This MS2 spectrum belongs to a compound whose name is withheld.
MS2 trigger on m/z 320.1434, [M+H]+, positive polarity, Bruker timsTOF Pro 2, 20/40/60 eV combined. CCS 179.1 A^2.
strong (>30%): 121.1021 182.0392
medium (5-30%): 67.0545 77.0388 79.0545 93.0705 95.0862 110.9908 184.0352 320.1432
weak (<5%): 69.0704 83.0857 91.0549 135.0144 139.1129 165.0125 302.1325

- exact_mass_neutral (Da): 319.1354
- Parent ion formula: C16H22N3O2S+
- Main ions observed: 182.0392 C7H8N3OS+; 121.1021 C9H13+; 95.0862 C7H11+; 93.0705 C7H9+; 91.0549 C7H7+; 79.0545 C6H7+; 77.0388 C6H5+; 67.0545 C5H7+
- Annotate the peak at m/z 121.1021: C9H13+
- Interpret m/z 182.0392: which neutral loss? C9H14O
- So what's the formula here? C16H21N3O2S
- What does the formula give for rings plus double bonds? 8
- Structural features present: amide; thiophene
- Any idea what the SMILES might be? O=C(CCC1CCCCC1)NCc1noc(-c2cccs2)n1
